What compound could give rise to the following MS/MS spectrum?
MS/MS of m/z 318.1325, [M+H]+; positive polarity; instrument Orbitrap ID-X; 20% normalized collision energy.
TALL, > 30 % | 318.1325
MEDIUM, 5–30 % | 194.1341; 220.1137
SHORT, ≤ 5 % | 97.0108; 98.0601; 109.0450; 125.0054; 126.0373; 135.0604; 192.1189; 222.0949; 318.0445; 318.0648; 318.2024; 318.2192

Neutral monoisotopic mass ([M+H]+): 318.1325 - 1.0073 = 317.1252 Da
22 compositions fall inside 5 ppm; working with C18H20FNOS (+0.8 ppm; RDBE 9).
Observed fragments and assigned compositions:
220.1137 C13H15FNO+, loss of C5H6S
194.1341 C12H17FN+, loss of C6H4OS
Q: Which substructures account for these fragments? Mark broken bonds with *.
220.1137 *C(=O)N1CCCCC(c2ccc(F)cc2)C1
194.1341 *N1CCCCC(c2ccc(F)cc2)C1
Best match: O=C(Cc1cccs1)N1CCCCC(c2ccc(F)cc2)C1 [C18H20FNOS]
